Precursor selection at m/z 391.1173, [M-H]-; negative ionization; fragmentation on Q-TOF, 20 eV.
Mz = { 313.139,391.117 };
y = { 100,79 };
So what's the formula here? C14H19F3N6O2S. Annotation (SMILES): FC(F)(F)c1nnc2c(C)c(C)c(NCC3CCCN3S(C)(=O)=O)nn12.
